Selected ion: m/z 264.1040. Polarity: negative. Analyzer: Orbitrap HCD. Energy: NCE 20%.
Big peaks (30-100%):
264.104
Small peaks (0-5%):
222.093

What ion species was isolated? [M-H]-
Uncharged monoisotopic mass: 265.1114
Can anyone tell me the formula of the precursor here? C14H15FNO3-
What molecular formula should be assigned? C14H16FNO3
Index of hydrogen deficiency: 7
Please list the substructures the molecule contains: amide; ketone; phenol; benzene ring; piperidine; aryl fluoride
Proposed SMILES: C1CN(C(C)=O)CCC1C(=O)c1cc(F)ccc1O
